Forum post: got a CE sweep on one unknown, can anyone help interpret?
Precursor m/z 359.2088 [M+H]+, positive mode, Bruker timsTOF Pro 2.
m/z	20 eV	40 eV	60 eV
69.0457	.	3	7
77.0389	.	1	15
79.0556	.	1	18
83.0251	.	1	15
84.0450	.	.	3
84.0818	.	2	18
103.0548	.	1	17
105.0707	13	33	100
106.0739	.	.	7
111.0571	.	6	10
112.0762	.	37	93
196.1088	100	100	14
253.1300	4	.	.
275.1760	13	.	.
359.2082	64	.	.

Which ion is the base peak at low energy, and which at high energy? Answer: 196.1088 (C9H14N3O2+) and 105.0707 (C8H9+), respectively.
Annotate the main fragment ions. 275.1760 C16H23N2O2+, 196.1088 C9H14N3O2+, 112.0762 C6H10NO+, 111.0571 C5H7N2O+, 105.0707 C8H9+, 103.0548 C8H7+, 84.0818 C5H10N+, 83.0251 C3H3N2O+
Anyone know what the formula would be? C19H26N4O3
Any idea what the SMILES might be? Cc1noc(C2CN(CC(=O)N(C)Cc3ccccc3C)CC(C)O2)n1
